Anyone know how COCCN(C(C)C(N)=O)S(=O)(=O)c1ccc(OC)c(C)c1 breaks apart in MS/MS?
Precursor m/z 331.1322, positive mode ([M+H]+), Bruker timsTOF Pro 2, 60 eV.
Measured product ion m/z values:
strong (>30%): 77.039 [C6H5+] 91.054 [C7H7+]
medium (5-30%): 65.039 78.047 [C6H6+] 105.034 [C7H5O+] 106.041 [C7H6O+] 121.065 [C8H9O+] 137.060
weak (<5%): 70.065 [C4H8N+] 93.070 [C7H9+] 94.042 102.092 [C5H12NO+] 109.065 [C7H9O+]
CCS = 174.6
